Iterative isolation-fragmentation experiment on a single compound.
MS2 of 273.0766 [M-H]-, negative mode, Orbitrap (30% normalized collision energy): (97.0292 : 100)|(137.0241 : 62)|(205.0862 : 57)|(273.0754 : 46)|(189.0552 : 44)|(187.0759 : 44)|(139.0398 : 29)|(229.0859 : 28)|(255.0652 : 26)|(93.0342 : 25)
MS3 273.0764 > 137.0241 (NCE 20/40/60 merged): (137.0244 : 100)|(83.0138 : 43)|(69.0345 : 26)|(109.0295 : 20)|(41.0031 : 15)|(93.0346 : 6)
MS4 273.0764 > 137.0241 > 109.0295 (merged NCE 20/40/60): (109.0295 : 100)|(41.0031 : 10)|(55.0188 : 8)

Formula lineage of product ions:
C15H13O5- -(C8H8O2)-> C7H5O3- -(CO)-> C6H5O2-
FORMULA: C15H14O5
NP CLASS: Shikimates and Phenylpropanoids > Flavonoids > Flavan-3-ols
NAME: (+)-Afzelechin
SMILES: Oc1ccc(C2Oc3cc(O)cc(O)c3CC2O)cc1
REPORTED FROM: Prunus persica, Cassia fistula, Camellia sinensis and 28 more
